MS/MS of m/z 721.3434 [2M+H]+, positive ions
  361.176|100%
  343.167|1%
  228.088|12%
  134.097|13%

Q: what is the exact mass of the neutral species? 360.1685. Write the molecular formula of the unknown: C19H24N2O5. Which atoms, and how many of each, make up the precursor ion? C38H49N4O10+. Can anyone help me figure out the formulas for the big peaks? 361.176 C19H25N2O5+, 228.088 C10H14NO5+, 134.097 C9H12N+. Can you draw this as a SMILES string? Cc1cccc(N2CC(C(=O)N3CCOC(CC(=O)O)C3)CC2=O)c1C. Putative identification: 2-{4-[1-(2,3-dimethylphenyl)-5-oxopyrrolidine-3-carbonyl]morpholin-2-yl}acetic acid. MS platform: Bruker timsTOF Pro 2. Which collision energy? 40 eV. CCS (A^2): 264.0.
